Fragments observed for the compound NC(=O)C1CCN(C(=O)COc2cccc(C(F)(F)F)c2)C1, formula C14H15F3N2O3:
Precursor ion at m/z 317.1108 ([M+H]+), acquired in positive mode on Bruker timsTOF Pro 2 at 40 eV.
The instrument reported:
110.0608:121 127.0357:224[C7H5F2+] 138.0551:98[C7H8NO2+] 145.0261:636[C7H4F3+] 147.0417:172[C7H6F3+] 173.0330:125 175.0368:999[C8H6F3O+] 244.0952:94[C12H13F3NO+]
